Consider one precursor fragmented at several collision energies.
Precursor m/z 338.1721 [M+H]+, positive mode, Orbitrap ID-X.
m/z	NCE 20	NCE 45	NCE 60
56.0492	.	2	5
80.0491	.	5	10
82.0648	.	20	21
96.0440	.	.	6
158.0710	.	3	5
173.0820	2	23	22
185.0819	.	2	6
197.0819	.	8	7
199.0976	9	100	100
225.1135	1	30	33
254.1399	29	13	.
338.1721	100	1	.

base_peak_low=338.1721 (C17H20N7O+); base_peak_high=199.0976 (C11H11N4+)
Question: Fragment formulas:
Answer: 254.1399 C14H16N5+; 225.1135 C13H13N4+; 199.0976 C11H11N4+; 173.0820 C9H9N4+; 82.0648 C5H8N+
Question: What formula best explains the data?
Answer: C17H19N7O
Question: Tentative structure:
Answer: Cc1noc(CN2CCN(c3ccc(-c4ccccn4)nn3)CC2)n1
